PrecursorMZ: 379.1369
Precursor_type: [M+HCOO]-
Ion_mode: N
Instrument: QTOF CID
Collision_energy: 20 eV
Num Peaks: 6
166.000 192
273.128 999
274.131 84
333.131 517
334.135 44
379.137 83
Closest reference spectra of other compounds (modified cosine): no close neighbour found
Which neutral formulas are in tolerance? C14H26N2O3S2 (+0.6 ppm), C10H25F2N4O2PS (-5.1 ppm), C14H20F6O2 (+5.8 ppm), C12H25F3N2OS2 (+8.0 ppm), C25H18O (+8.8 ppm); 58 CHNOPSFCl formulas within 10 ppm
So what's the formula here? C14H26N2O3S2
Major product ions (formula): 333.131 C14H25N2O3S2-, 273.128 C12H21N2O3S-, 166.000 C4H8NO2S2-
Name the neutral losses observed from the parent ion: CH2O2 (formic acid from the adduct) to 333.131
Calculate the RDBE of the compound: 3
Which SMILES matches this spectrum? CC1(C)CC(CC(=O)NCCS(=O)(=O)N2CCSCC2)C1
